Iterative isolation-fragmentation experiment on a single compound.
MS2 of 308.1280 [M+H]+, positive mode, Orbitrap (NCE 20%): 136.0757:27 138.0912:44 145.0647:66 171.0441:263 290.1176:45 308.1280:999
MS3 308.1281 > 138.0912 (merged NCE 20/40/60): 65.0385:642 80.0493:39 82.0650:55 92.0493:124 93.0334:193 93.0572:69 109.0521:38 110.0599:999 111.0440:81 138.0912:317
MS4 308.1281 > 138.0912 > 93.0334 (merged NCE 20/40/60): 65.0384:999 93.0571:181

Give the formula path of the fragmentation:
C19H18NO3+ -(C11H6O2)-> C8H12NO+ -(C2H7N)-> C6H5O+
Empirical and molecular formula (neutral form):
C19H17NO3
Any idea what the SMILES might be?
CCOc1ccc(NC(=O)c2cc3ccccc3cc2O)cc1
